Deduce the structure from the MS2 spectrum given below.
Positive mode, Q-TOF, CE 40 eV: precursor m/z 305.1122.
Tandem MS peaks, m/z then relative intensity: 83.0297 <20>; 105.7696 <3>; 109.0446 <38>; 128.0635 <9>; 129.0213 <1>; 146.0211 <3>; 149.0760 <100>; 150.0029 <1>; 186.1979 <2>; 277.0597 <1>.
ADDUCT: [M+H]+
NEUTRAL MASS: 304.1046
PRECURSOR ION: C16H18FN2OS+
FRAGMENTS: 149.0760 C10H10F+; 109.0446 C7H6F+
DIAGNOSTIC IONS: 109.0446 = fluorobenzyl
FORMULA: C16H17FN2OS
RDBE: 9
GROUPS: amide; benzene ring; thiazole; aryl fluoride
SMILES: Cc1nc(CC(=O)NC(c2ccc(F)cc2)C2CC2)cs1
